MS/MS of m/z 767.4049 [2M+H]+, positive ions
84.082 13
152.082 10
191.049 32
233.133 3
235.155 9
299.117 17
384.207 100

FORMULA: C17H29N5O3S
DIAGNOSTIC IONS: 84.082 = tetrahydropyridinium (piperidine type)
SMILES: CCCn1cc(NC(=O)N2CCCC(S(=O)(=O)NC3CCCC3)C2)cn1
INSTRUMENT: Bruker timsTOF Pro 2
COLLISION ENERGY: stepped 20/40/60 eV
CCS: 278.2
